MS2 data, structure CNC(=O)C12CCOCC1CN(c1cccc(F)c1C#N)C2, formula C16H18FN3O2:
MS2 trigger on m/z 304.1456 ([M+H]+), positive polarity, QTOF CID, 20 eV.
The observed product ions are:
97.0650=0.03,125.0602=0.03,216.0827=0.03,228.0829=0.02,245.1093=1.00,273.1038=0.05,286.1356=0.10,304.1463=0.96
CCS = 164.9
